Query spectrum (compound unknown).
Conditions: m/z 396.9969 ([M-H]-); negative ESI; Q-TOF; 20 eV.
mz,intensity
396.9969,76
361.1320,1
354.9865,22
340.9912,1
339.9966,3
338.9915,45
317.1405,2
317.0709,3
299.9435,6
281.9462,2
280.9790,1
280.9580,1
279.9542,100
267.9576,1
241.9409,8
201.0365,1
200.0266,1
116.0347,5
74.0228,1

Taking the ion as [M-H]-, the neutral mass is 396.9969 + 1.0073 = 398.0042 Da.
Elemental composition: C14H15BrN4O3S, -1.6 ppm, RDBE 9.
Fragment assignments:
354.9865 C12H12BrN4O2S-, loss of ketene (C2H2O)
338.9915 C12H12BrN4OS-, loss of C2H2O2
299.9435 C9H7BrN3O2S-, loss of C5H7NO
279.9542 C10H7BrN3S-, loss of C4H7NO3
241.9409 C7H5BrN3S-, loss of C7H9NO3
Substructures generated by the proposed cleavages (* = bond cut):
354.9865 *N1CC(OCC(=O)Nc2cc(-c3ccc(Br)s3)n[nH]2)C1
299.9435 *OCC(=O)Nc1cc(-c2ccc(Br)s2)n[nH]1
241.9409 *Nc1cc(-c2ccc(Br)s2)n[nH]1
Correct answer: CC(=O)N1CC(OCC(=O)Nc2cc(-c3ccc(Br)s3)n[nH]2)C1 with formula C14H15BrN4O3S
